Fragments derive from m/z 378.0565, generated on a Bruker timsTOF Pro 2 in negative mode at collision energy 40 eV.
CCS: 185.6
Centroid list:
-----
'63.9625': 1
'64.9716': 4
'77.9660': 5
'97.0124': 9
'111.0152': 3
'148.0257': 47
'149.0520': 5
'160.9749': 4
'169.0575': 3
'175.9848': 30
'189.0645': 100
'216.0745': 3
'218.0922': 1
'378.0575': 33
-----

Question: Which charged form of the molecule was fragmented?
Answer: [M-H]-
Question: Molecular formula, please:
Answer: C14H16F3N3O2S2
Question: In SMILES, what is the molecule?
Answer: Cc1ccc(S(=O)(=O)NCC2CCc3nc(C(F)(F)F)cn3C2)s1
